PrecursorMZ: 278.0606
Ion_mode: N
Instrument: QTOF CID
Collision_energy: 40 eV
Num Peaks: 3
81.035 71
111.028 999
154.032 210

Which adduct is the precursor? [M-H]-
Mass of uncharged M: 279.0678
Which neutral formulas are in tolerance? C12H13N3O3S (+0.4 ppm), C7H14ClN7OS (+3.5 ppm), C8H13N3O8 (-8.6 ppm); 40 CHNOPSFCl formulas within 10 ppm
Assigned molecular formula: C12H13N3O3S
Formula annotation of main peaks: 154.032 C7H8NOS-, 111.028 C6H7S-
functional_groups: carboxylic acid; amide; thiophene; pyrazole
Give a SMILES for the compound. O=C(Nc1ccn(CC(=O)O)n1)c1sc(C)cc1C
